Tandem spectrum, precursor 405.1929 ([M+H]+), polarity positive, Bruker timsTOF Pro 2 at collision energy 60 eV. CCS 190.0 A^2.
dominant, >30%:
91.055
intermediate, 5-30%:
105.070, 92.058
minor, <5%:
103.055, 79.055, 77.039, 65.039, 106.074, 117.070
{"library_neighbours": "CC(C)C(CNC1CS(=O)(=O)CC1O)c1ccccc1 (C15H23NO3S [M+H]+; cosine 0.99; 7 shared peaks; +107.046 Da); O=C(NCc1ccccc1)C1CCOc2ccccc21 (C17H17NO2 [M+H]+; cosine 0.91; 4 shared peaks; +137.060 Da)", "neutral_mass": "404.1848", "candidate_formulas": "C23H24N4O3 (+1.9 ppm), C17H34F2O4S2 (-2.6 ppm), C13H25FN10O2S (-2.6 ppm), C15H35Cl2N4O2P (-4.6 ppm), C10H26F2N10O3S (-5.4 ppm); 118 CHNOPSFCl formulas within 10 ppm", "formula": "C23H24N4O3", "precursor_ion": "C23H25N4O3+", "smiles": "O=C(Cc1noc(C2CC(=O)N(Cc3ccccc3)C2)n1)NCCc1ccccc1"}
